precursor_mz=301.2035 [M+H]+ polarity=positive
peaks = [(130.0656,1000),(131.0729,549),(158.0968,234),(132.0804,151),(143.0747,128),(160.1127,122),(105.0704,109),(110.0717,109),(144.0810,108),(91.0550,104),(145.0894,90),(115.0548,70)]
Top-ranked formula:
C17H24N4O
Main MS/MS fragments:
160.1127 C11H14N+; 158.0968 C11H12N+; 143.0747 C10H9N+; 132.0804 C9H10N+; 131.0729 C9H9N+; 130.0656 C9H8N+; 110.0717 C5H8N3+; 105.0704 C8H9+
Which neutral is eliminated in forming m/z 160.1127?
C6H11N3O
Deduced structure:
CCc1ccc(C2CN(Cc3n[nH]c(CC)n3)CCO2)cc1
Instrument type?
Bruker timsTOF Pro 2
Energy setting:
60 eV
